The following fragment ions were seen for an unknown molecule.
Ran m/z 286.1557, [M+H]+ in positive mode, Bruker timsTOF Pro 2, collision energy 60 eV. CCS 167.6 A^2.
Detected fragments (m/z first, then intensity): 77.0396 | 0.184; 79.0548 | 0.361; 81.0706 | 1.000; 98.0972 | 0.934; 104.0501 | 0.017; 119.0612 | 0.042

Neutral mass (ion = [M+H]+): 286.1557 - 1.0073 = 285.1484 Da.
Formula: C16H19N3O2, +2.4 ppm, RDBE 9 (one of 20 candidates at 10 ppm).
So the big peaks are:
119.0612 C7H7N2+, loss of C9H13NO2
98.0972 C6H12N+, loss of C10H8N2O2
81.0706 C6H9+, loss of C10H11N3O2
79.0548 C6H7+, loss of C10H13N3O2
77.0396 C6H5+, loss of C10H15N3O2; phenyl
Fragments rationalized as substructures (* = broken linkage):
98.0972 *NC(*)C1CCCC1
81.0706 *C(*)C1CCCC1
79.0548 *c1ccccc1
77.0396 *c1ccccc1
Verdict: c1ccccc1-c1noc(C(NC(C)=O)C2CCCC2)n1 (formula C16H19N3O2).
